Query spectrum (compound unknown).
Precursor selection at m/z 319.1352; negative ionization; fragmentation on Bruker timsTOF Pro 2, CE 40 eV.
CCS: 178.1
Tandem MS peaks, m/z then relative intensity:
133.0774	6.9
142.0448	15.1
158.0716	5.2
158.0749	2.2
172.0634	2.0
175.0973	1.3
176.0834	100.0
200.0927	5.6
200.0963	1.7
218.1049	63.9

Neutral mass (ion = [M-H]-): 319.1352 + 1.0073 = 320.1425 Da.
At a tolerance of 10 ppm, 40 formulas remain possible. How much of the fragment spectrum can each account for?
C14H20N6OS +1.7 ppm, 100%
C13H24N2O5S +5.9 ppm, 99%
C14H17FN6O2 +8.7 ppm, 100%
Tie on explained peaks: C14H20N6OS vs C14H17FN6O2. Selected C14H20N6OS at +1.7 ppm, RDBE 8.
Here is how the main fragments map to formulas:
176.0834 C9H10N3O-, loss of C5H9N3S
158.0716 C9H8N3-, loss of C5H11N3OS
142.0448 C5H8N3S-, loss of C9H11N3O
133.0774 C8H9N2-, loss of C6H10N4OS
Bond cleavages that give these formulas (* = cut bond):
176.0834 *CC1CCn2ncc(C(N)=O)c2C1
142.0448 *Nc1nc(C(C)C)ns1
133.0774 *CC1CCn2ncc(*)c2C1
Assigned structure CC(C)c1nsc(NCC2CCn3ncc(C(N)=O)c3C2)n1; molecular formula C14H20N6OS.
